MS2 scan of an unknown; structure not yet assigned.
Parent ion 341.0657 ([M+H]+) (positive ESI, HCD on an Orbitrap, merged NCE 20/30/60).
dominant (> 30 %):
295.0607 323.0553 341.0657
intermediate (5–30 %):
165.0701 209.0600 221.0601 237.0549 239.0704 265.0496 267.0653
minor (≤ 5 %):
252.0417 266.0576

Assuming [M+H]+, subtracting the adduct gives 341.0657 - 1.0073 = 340.0584 Da for the neutral.
Exam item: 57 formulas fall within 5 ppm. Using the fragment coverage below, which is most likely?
C9H14FN4O7P 0.0 ppm, 100%
C18H12O7 +0.4 ppm, 100%
C10H14ClFN4O6 -0.5 ppm, 98%
C7H16F3N4O4PS +0.7 ppm, 100%
C10H13F5O7 +0.8 ppm, 98%
Rather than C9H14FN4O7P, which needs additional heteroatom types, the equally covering C18H12O7 is selected (+0.4 ppm, RDBE 13).
Fragment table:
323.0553 C18H11O6+, loss of water (H2O)
295.0607 C17H11O5+, loss of CH2O2
267.0653 C16H11O4+, loss of C2H2O3
265.0496 C16H9O4+, loss of C2H4O3
239.0704 C15H11O3+, loss of C3H2O4
Result: Austocystin I | C18H12O7 | COc1c2c(cc3oc4cccc(O)c4c(=O)c13)OC1OC=CC21O
